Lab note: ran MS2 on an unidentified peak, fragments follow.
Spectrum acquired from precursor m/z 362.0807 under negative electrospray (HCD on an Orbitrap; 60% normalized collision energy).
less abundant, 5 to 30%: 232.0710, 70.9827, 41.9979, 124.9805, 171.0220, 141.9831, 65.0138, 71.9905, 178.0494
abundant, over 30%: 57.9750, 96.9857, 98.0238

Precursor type [M-H]-; M(neutral) = 362.0807 + 1.0073 = 363.0880 Da.
How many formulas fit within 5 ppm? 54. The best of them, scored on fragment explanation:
C11H18ClN7O3S -0.2 ppm, 100%
C10H18N7O4PS +0.3 ppm, 100%
C14H19F2N3O2S2 -1.9 ppm, 100%
C16H17N3O5S -2.5 ppm, 100%
Equal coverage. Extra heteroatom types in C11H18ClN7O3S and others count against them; C16H17N3O5S stands (-2.5 ppm, RDBE 10).
Top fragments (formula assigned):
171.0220 C6H7N2O2S-, loss of C10H9NO3
124.9805 C4HN2OS-, loss of C12H15NO4
98.0238 C4H4NO2-, loss of C12H12N2O3S
96.9857 C3HN2S-, loss of C13H15NO5
41.9979 CNO-, loss of C15H16N2O4S; cyanate
Q: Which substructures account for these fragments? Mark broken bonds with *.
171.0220 *Nc1nc(C(=O)OCC)cs1
96.9857 *Nc1nc(*)cs1
Candidate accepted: O(CC)C(=O)c1csc(NC(=O)C2CC(=O)N(Cc3ccco3)C2)n1, C16H17N3O5S.
